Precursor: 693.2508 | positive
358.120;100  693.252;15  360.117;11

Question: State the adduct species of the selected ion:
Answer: [2M+Na]+
Question: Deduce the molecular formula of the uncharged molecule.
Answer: C16H21N3O3S
Question: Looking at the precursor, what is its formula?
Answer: C32H42N6NaO6S2+
Question: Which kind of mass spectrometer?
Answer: Bruker timsTOF Pro 2
Question: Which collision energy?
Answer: 20 eV
Question: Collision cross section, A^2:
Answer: 245.8
